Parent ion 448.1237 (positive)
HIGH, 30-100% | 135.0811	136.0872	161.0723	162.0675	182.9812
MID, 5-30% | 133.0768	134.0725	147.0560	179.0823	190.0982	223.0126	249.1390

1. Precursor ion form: [M+H]+
2. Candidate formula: C21H26BrN3O3
3. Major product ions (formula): 190.0982 C10H12N3O+; 182.9812 C8H8Br+; 162.0675 C8H8N3O+; 161.0723 C9H9N2O+; 147.0560 C8H7N2O+; 136.0872 C7H10N3+; 135.0811 C9H11O+; 134.0725 C7H8N3+
4. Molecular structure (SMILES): COC(=O)c1cc2n(n1)CCCC2NC(=O)C(C)(C)Cc1ccc(Br)c(C)c1
5. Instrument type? Bruker timsTOF Pro 2
6. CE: 60 eV
7. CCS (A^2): 191.1
